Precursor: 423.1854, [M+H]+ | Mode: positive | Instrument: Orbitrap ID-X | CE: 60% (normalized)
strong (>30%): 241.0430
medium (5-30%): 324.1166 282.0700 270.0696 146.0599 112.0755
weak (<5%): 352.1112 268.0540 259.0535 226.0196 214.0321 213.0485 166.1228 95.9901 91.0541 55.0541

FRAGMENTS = 324.1166 C18H18N3OS+; 270.0696 C14H12N3OS+; 241.0430 C13H9N2OS+
FORMULA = C23H26N4O2S
RDBE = 13
SMILES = Cc1ccc(-n2c(N3CCC(C(=O)NCC4CC4)CC3)nc3ccsc3c2=O)cc1
NAME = N-(CYCLOPROPYLMETHYL)-1-[3-(4-METHYLPHENYL)-4-OXO-3H,4H-THIENO[3,2-D]PYRIMIDIN-2-YL]PIPERIDINE-4-CARBOXAMIDE
